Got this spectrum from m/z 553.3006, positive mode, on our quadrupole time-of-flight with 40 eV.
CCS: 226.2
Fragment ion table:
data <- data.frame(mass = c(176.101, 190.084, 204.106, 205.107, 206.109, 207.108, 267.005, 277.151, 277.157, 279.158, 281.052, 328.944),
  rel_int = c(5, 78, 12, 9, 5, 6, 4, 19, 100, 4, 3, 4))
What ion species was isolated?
[2M+H]+
How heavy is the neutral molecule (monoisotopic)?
276.1474
Propose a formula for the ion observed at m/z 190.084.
C11H12NO2+
MolecularFormula:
C15H20N2O3
Tentative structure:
C1COCCN1C(=O)c1ccc(CNC(=O)CC)cc1
